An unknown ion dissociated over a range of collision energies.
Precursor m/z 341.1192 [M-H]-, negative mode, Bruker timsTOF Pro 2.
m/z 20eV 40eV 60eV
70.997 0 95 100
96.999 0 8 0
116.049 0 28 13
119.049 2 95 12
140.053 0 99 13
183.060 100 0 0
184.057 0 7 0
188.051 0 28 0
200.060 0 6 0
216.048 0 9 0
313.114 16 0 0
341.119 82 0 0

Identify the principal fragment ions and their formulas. 183.060 C8H11N2OS-
Which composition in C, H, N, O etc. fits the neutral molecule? C16H18N6OS
2D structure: CCCc1nc(C)c(C(=O)NCc2ccc(-c3nnn[nH]3)cc2)s1
